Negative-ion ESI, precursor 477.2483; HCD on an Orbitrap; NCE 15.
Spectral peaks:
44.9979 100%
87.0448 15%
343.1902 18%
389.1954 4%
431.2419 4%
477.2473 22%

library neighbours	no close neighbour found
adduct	[M+HCOO]-
formula	C25H36O6
neutral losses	CH2O2 (formic acid from the adduct) to 431.2419
class	Steroids and steroid derivatives / Hydroxysteroids
smiles	CCCC(=O)OC1(C(=O)CO)CCC2C3CCC4=CC(=O)CCC4(C)C3C(O)CC21C
name	hydrocortisone butyrate
